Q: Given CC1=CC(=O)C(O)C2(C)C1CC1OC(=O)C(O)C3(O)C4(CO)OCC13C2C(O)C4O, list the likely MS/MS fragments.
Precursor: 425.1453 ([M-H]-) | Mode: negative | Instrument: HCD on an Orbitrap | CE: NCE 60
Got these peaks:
287.129/14 271.097/16 269.117/20 257.118/19 254.094/15 251.107/15 239.106/27 237.091/15 211.112/22 171.080/23 155.085/15 149.060/24 147.044/15 137.060/100 135.044/22 125.060/23 119.050/14 107.050/25 71.013/33 44.998/16
